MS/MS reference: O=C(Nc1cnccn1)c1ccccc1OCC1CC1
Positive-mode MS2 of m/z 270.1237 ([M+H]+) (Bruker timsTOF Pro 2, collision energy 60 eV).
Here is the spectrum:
[65.0388,294]
[69.0447,94]
[77.0386,270]
[79.0288,62]
[79.0547,53]
[80.0369,49]
[91.0544,363]
[93.0336,606]
[95.0243,99]
[96.0557,357]
[105.0336,111]
[105.0701,43]
[107.0493,147]
[115.0543,80]
[121.0287,999]
[127.0539,81]
[128.0617,123]
[131.0494,99]
[132.0563,76]
[133.0286,58]
